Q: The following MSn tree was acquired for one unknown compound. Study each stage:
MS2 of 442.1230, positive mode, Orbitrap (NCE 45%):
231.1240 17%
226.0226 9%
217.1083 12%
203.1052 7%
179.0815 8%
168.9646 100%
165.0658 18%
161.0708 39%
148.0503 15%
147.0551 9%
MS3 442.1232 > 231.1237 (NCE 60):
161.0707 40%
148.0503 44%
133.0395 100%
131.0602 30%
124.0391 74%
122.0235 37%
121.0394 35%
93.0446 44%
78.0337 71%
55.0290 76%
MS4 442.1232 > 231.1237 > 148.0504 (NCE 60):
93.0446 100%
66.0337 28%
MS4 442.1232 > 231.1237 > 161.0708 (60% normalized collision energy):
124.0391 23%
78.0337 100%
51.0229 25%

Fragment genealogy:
C21H25BrN5O+ -(C9H10BrN)-> C12H15N4O+ -(C5H9N)-> C7H6N3O+
Adduct: [M+H]+
Formula: C21H24BrN5O
Smiles: CCc1noc(-c2cccnc2N2CCCN(Cc3ccc(Br)cc3)CC2)n1
Name: 1-[(4-BROMOPHENYL)METHYL]-4-[3-(3-ETHYL-1,2,4-OXADIAZOL-5-YL)PYRIDIN-2-YL]-1,4-DIAZEPANE
